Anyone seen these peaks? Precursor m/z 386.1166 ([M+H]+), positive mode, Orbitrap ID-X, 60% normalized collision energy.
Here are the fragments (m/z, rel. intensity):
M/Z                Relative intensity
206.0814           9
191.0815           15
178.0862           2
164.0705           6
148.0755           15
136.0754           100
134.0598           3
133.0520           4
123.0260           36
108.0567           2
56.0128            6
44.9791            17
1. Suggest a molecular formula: C19H19N3O4S
2. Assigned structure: COc1cccc(N2CC(=O)N(NC(=O)CSc3ccccc3)CC2=O)c1
